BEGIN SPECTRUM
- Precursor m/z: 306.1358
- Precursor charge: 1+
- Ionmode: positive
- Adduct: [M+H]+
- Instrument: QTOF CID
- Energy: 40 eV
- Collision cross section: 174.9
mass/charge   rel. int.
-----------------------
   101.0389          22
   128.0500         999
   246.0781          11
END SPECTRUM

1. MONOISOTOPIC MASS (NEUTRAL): 305.1277
2. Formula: C17H15N5O
3. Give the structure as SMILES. CC(C)n1cc(C#N)c(NC(=O)c2ccc3ccccc3n2)n1
